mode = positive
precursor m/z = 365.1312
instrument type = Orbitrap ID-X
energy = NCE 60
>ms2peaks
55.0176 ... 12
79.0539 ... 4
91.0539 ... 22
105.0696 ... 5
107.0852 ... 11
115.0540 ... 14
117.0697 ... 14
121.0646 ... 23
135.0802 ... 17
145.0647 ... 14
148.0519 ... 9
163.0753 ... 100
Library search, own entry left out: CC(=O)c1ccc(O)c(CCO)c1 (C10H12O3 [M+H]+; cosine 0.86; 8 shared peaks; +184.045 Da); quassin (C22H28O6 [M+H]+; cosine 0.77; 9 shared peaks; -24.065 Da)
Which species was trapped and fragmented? [M+H]+
What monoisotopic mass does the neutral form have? 364.1235
Which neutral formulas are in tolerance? C18H18F2N2O4 (+1.3 ppm), C11H25ClN2O9 (-2.6 ppm), C22H21O3P (+3.0 ppm), C21H17F5 (-3.1 ppm), C13H27ClF2N2OS2 (+4.9 ppm); 54 CHNOPSFCl formulas within 5 ppm
State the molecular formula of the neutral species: C18H18F2N2O4
Diagnostic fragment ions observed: 91.0539 = benzyl/tropylium
What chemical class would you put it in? Benzene and substituted derivatives / Phenylacetamides
Please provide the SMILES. CCc1c(C(=O)NNC(=O)C(O)c2cc(F)cc(F)c2)ccc(O)c1C
